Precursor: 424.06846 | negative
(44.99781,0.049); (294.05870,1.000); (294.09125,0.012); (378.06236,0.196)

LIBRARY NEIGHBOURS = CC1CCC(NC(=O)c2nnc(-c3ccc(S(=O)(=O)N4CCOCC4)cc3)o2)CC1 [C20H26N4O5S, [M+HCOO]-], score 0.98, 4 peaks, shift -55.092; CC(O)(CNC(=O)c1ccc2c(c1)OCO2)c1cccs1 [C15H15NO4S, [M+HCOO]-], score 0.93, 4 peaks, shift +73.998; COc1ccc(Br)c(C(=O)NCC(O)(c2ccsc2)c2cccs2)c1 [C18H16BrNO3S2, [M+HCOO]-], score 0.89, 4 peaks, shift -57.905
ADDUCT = [M+HCOO]-
FORMULA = C21H17NO2S2
PRECURSOR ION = C22H18NO4S2-
FRAGMENTS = 378.06236 C21H16NO2S2-, 294.05870 C17H12NO2S-
RDBE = 14
GROUPS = amide, alcohol, benzene ring, thiophene
SMILES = O=C(NCC(O)(c1ccsc1)c1cccs1)c1cccc2ccccc12
INSTRUMENT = Orbitrap ID-X
COLLISION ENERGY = NCE 20%
